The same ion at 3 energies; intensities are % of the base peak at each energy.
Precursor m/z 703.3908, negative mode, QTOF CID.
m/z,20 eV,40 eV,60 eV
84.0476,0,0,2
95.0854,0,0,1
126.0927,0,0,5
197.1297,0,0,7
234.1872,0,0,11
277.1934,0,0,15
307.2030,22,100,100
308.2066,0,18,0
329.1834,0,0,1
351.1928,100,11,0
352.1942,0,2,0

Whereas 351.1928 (C18H27N2O5-) is the most intense fragment under gentle conditions, 307.2030 (C17H27N2O3-) prevails under harsh ones.
- Ion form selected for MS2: [2M-H]-
- What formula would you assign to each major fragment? 351.1928 C18H27N2O5-; 307.2030 C17H27N2O3-; 277.1934 C16H25N2O2-; 234.1872 C15H24NO-
- Provide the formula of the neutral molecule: C18H28N2O5
- 2D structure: NC(=O)C1CCOC1C1CCN(C(=O)C(C(=O)O)C2CCCC2)CC1
- Compound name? 3-{4-[(2R,3S)-3-carbamoyloxolan-2-yl]piperidin-1-yl}-2-cyclopentyl-3-oxopropanoic acid
